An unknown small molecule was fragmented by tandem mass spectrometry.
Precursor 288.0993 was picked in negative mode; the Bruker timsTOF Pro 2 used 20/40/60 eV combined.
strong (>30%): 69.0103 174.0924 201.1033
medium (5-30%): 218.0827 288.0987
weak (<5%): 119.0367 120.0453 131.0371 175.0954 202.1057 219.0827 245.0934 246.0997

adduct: [M-H]-
formula: C14H15N3O4
name: 4-{[2-methyl-1-(1,2,4-oxadiazol-3-yl)propyl]carbamoyl}benzoic acid
smiles: CC(C)C(NC(=O)c1ccc(C(=O)O)cc1)c1ncon1
